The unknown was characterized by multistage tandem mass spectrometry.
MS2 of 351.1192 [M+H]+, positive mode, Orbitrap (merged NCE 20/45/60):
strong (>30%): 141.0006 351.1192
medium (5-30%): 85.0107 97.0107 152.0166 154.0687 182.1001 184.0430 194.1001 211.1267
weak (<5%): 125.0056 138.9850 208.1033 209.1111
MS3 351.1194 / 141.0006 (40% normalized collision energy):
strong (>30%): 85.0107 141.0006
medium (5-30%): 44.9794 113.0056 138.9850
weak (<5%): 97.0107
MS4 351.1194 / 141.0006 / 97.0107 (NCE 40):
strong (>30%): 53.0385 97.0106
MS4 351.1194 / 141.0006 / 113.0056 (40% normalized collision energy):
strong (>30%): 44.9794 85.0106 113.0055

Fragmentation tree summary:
C17H23N2O2S2+, minus C11H18N2S gives C6H5O2S+, minus CO2 gives C5H5S+
C17H23N2O2S2+, minus C11H18N2S gives C6H5O2S+, minus CO gives C5H5OS+
formula	C17H22N2O2S2
name	3-({3-[4-(propan-2-yl)-1,3-thiazol-2-yl]piperidin-1-yl}methyl)thiophene-2-carboxylic acid
smiles	CC(C)c1csc(C2CCCN(Cc3ccsc3C(=O)O)C2)n1
